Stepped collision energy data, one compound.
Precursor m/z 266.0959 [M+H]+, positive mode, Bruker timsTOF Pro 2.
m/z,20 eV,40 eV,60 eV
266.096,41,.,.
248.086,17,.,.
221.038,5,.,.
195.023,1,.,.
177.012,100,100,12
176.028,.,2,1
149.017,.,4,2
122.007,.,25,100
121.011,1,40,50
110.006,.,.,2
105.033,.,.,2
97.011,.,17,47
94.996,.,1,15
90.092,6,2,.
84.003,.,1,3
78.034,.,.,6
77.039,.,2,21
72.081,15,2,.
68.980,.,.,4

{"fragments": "248.086 C12H14N3OS+; 177.012 C8H5N2OS+; 72.081 C4H10N+", "formula": "C12H15N3O2S", "smiles": "N(CC)(CCO)C(=O)c1cc(-c2cccs2)n[nH]1"}
